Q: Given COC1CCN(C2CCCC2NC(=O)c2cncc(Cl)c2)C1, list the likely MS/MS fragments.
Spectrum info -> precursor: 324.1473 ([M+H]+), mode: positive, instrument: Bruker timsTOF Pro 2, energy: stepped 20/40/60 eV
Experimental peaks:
* 76.019 -> 29 "C5H2N+",
* 102.092 -> 117 "C5H12NO+",
* 111.996 -> 416 "C5H3ClN+",
* 114.011 -> 29 "C5H5ClN+",
* 139.990 -> 566 "C6H3ClNO+",
* 157.017 -> 403 "C6H6ClN2O+",
* 223.064 -> 652 "C11H12ClN2O+",
* 324.147 -> 999 "C16H23ClN3O2+"
Collision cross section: 179.6
